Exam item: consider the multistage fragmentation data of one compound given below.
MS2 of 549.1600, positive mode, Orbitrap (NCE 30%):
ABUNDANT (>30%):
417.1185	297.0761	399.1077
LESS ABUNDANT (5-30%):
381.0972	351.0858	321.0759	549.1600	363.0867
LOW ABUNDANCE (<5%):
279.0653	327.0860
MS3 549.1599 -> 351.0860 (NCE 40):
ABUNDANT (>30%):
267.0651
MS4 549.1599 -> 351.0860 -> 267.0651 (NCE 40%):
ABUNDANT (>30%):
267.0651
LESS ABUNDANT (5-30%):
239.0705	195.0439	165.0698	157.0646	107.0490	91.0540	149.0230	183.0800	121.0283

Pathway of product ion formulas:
C26H29O13+ -(C6H14O7)-> C20H15O6+ -(C4H4O2)-> C16H11O4+
{"adduct": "[M+H]+", "formula": "C26H28O13", "name": "Puerarin 6''-O-xyloside", "smiles": "O=c1c(-c2ccc(O)cc2)coc2c(C3OC(COC4OCC(O)C(O)C4O)C(O)C(O)C3O)c(O)ccc12"}
